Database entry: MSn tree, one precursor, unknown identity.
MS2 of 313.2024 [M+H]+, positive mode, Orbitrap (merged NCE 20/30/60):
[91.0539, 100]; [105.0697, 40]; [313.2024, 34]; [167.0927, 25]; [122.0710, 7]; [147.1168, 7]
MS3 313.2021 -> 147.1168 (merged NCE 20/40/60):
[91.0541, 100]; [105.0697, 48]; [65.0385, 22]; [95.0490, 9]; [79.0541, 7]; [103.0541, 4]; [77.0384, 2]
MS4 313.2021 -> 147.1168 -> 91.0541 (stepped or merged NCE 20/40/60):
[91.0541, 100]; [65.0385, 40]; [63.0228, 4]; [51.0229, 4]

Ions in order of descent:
C18H25N4O+ -(C7H10N4O)-> C11H15+ -(C4H8)-> C7H7+
Which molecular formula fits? C18H24N4O
Molecular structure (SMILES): CC(C)CC(NC(=O)C1CCn2ncnc2C1)c1ccccc1
